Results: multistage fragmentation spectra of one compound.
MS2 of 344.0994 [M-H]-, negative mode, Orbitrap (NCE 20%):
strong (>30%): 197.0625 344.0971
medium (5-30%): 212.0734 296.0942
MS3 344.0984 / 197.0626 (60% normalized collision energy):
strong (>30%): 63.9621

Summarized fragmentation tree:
C15H22NO4S2-, minus C5H9NO2S gives C10H13O2S-
1. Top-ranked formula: C15H23NO4S2
2. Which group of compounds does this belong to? Amino acids, peptides, and analogues
3. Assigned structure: CSCCC(NS(=O)(=O)c1ccc(C(C)(C)C)cc1)C(=O)O
